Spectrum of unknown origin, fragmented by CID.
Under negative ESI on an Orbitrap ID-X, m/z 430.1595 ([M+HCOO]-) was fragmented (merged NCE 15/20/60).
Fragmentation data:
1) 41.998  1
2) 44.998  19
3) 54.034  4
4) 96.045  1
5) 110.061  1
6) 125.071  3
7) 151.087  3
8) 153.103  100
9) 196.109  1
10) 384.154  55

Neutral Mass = 385.1613
Precursor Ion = C19H23F3N3O5-
Fragments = 384.154 C18H21F3N3O3-; 153.103 C8H13N2O-; 151.087 C8H11N2O-; 54.034 C3H4N-
Neutral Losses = CH2O2 (formic acid from the adduct) to 384.154
Formula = C18H22F3N3O3
Rdbe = 8
Groups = amide, urea, benzene ring, pyrrolidine, trifluoromethyl
Smiles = O=C(NC1CC1)C1CCCN1C(=O)NCCc1ccc(OC(F)(F)F)cc1
